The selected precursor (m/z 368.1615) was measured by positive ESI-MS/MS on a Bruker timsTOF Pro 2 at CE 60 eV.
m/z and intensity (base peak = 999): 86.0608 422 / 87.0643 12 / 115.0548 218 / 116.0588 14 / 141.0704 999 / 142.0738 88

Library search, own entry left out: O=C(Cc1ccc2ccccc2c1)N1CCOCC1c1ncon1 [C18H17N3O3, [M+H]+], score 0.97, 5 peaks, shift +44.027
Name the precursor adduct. [M+H]+
Exact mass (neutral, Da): 367.1532
Which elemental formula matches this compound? C20H21N3O4
What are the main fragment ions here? 141.0704 C11H9+, 86.0608 C4H8NO+
Neutral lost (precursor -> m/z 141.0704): C9H13N3O4
What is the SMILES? COCc1nc(C2COCCN2C(=O)Cc2ccc3ccccc3c2)no1
